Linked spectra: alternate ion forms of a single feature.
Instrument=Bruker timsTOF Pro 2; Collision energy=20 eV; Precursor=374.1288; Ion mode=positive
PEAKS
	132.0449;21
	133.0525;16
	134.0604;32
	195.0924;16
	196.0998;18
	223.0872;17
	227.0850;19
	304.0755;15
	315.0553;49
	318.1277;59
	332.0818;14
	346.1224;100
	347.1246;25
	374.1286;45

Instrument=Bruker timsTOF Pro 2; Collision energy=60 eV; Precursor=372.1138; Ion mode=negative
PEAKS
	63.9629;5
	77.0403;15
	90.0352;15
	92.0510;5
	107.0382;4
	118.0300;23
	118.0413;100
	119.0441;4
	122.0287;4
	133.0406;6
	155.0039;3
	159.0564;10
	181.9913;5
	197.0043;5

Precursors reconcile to 373.1215 from 374.1288 as [M+H]+, 373.1211 from 372.1138 as [M-H]-.
What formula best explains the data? C17H19N5O3S
Assigned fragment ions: from the [M-H]- precursor, 197.0043 C7H5N2O3S-, 118.0413 C6H4N3-, 118.0300 C7H4NO-, 90.0352 C6H4N-, 77.0403 C6H5-
Which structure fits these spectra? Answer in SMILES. CC(C)NS(=O)(=O)c1ccc(NC(=O)Cn2nnc3ccccc32)cc1
Any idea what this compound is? 2-(1H-1,2,3-benzotriazol-1-yl)-N-{4-[(propan-2-yl)sulfamoyl]phenyl}acetamide
